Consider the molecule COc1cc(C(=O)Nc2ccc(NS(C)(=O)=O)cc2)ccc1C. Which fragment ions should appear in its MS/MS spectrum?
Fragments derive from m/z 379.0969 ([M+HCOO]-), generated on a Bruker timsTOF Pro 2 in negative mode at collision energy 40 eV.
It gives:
{92.0504, 15} [C6H6N-] {93.0134, 3} {113.0215, 11} {118.0656, 10} [C8H8N-] {141.0023, 19} [C6H5O2S-] {156.0128, 100} [C6H6NO2S-]
{182.0283, 65} {303.0634, 2} {379.0945, 65}
